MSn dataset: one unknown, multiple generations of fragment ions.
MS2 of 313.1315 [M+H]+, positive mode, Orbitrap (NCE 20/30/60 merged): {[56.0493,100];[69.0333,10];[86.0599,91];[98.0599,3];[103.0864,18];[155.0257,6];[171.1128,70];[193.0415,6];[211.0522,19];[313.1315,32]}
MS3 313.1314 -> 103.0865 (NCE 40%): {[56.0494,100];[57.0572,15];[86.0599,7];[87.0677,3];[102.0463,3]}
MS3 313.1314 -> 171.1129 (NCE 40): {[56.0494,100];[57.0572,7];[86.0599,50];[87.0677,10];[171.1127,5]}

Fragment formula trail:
C15H22ClN2O3+ -(C11H11ClO2)-> C4H11N2O+
C15H22ClN2O3+ -(C7H7ClO)-> C8H15N2O2+
Formula	C15H21ClN2O3
Smiles	Cc1cc(Cl)ccc1OCCCC(=O)NN1CCOCC1
